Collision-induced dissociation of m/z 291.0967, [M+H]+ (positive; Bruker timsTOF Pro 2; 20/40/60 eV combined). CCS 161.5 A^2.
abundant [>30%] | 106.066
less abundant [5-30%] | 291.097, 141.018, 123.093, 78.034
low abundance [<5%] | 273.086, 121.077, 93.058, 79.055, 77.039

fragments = 141.018 C7H6FS+, 78.034 C5H4N+
formula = C15H15FN2OS
groups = amide; thioether; benzene ring; pyridine; aryl fluoride
name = 2-[(4-fluorophenyl)sulfanyl]-N-[1-(pyridin-2-yl)ethyl]acetamide
smiles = CC(NC(=O)CSc1ccc(F)cc1)c1ccccn1
